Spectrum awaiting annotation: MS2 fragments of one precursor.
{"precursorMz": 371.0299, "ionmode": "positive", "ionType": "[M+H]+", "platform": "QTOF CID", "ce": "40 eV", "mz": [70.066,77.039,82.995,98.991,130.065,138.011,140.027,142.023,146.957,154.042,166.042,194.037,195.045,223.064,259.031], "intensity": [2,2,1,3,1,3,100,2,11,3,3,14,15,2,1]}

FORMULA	C15H15ClN2O3S2
SMILES	c1ccc(Cl)c(N2CCC(N(C)S(=O)(=O)c3cccs3)C2=O)c1
